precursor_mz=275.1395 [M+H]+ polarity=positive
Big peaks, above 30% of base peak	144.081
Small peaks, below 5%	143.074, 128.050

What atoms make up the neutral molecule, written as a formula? C15H18N2O3. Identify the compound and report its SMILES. Cn1cc(CCC(=O)NCCC(=O)O)c2ccccc21. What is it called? 3-[3-(1-methyl-1H-indol-3-yl)propanamido]propanoic acid. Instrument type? Bruker timsTOF Pro 2. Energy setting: 40 eV. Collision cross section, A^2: 159.9.
